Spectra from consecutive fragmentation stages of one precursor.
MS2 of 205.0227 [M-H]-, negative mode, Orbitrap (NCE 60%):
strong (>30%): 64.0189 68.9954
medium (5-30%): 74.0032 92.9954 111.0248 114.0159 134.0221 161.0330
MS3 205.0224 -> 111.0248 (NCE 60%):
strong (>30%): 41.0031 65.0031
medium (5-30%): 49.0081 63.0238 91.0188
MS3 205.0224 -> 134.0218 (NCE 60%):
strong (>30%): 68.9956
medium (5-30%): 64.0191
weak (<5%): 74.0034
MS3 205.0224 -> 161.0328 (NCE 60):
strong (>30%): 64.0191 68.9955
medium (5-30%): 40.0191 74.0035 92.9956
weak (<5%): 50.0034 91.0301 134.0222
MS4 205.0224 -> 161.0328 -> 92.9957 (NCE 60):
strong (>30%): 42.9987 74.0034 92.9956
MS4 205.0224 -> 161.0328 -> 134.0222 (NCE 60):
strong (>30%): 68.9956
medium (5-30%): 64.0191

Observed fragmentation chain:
C7H4F3N2O2- -(CO2)-> C6H4F3N2- -(CHN)-> C5H3F3N-
{"formula": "C7H5F3N2O2", "name": "2-AMINO-4-(TRIFLUOROMETHYL)NICOTINIC ACID", "smiles": "C(=O)(O)c1c(C(F)(F)F)ccnc1N"}
